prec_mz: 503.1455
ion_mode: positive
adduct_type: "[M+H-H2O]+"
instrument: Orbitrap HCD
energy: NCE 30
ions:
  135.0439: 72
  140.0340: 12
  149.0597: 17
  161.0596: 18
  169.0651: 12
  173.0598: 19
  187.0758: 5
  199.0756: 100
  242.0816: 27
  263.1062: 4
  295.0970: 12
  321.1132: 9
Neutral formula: C27H24N2O9. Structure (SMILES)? O=C(Oc1ccc([N+](=O)[O-])cc1)N1CCC(C(O)(c2ccc3c(c2)OCO3)c2ccc3c(c2)OCO3)CC1.
